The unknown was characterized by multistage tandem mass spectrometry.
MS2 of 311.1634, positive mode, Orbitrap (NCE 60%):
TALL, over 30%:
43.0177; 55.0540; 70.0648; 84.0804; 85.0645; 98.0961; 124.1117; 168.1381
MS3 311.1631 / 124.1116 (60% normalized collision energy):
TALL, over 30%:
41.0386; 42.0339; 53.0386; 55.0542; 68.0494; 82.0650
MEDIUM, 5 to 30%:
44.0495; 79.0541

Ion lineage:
C15H24ClN4O+, minus C7H10ClN3O gives C8H14N+
1. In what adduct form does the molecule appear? [M+H]+
2. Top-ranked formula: C15H23ClN4O
3. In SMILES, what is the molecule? c1nc(N(C)C2CCN(CC3CCCO3)CC2)ncc1Cl
